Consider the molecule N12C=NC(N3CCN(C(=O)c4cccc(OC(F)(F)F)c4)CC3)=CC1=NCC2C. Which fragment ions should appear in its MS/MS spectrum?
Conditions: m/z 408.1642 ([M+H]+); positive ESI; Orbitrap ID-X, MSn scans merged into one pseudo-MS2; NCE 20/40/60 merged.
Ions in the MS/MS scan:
68.0130 (2), 70.0649 (10), 74.0150 (2), 75.0228 (12), 95.0291 (3), 113.0396 (7), 123.0352 (11), 152.0817 (7), 177.1134 (7), 189.0157 (30), 189.0268 (7), 258.0736 (38), 408.1638 (100)
